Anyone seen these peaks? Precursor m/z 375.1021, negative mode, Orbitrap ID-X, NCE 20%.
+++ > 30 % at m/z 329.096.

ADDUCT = [M+HCOO]-
FORMULA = C17H18N2O3S
RDBE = 10
SMILES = CC(=O)Nc1ccc(S(=O)(=O)N2CCc3ccccc3C2)cc1
